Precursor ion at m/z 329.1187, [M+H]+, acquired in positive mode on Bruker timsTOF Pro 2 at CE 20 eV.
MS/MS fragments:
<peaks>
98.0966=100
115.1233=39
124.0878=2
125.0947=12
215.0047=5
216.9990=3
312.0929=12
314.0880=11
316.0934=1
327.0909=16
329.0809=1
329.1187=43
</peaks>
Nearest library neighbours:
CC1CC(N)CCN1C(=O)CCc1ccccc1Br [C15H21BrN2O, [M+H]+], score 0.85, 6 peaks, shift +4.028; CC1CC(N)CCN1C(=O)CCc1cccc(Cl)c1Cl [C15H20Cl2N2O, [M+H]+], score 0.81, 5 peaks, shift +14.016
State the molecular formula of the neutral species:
C16H22Cl2N2O
Determine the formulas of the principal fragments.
312.0929 C16H20Cl2NO+, 215.0047 C10H9Cl2O+, 125.0947 C8H13O+, 115.1233 C6H15N2+, 98.0966 C6H12N+
Which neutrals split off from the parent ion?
H3N (ammonia) to 312.0929
What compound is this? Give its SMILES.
CC1CC(N)CCN1C(=O)CCCc1ccc(Cl)c(Cl)c1
